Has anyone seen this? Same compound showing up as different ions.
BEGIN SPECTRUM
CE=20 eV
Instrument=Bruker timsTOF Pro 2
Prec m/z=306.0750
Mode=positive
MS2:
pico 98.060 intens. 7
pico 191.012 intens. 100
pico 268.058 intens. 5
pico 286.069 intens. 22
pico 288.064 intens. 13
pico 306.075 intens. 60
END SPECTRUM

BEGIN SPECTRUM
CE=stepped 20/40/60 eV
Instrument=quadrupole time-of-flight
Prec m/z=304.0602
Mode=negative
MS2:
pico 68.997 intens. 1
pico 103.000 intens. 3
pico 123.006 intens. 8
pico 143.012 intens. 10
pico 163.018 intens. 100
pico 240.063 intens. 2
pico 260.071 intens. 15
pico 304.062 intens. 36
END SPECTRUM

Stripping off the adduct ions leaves 305.0677 from 306.0750 as [M+H]+, 305.0675 from 304.0602 as [M-H]-.
formula	C13H11F4NO3
fragments	from the [M+H]+ precursor, 288.064 C13H10F4NO2+; 286.069 C13H11F3NO3+; 268.058 C13H9F3NO2+; 191.012 C8H3F4O+; 98.060 C5H8NO+
smiles	O=C(O)C1CCN(C(=O)c2ccc(F)cc2C(F)(F)F)C1
